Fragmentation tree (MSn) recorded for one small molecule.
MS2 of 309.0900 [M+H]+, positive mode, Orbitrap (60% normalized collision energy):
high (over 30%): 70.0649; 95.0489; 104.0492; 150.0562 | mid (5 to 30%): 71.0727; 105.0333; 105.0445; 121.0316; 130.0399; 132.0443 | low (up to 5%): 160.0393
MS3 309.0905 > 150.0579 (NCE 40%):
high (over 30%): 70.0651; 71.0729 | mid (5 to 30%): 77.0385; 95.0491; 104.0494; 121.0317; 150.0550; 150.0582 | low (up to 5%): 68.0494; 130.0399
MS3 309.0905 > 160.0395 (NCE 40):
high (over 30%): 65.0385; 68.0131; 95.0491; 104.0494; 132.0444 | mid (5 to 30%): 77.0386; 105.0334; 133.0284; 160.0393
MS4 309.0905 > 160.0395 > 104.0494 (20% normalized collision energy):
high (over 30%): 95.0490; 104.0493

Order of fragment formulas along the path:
C14H17N2O4S+ -(C9H5NO2)-> C5H12NO2S+
C14H17N2O4S+ -(C5H11NO2S)-> C9H6NO2+ -(C2O2)-> C7H6N+
Question: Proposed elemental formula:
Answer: C14H16N2O4S
Question: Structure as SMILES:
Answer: CS(=O)(=O)C1CCN(C(=O)Cc2noc3ccccc23)C1
Question: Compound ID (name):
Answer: 2-(1,2-benzoxazol-3-yl)-1-(3-methanesulfonylpyrrolidin-1-yl)ethan-1-one
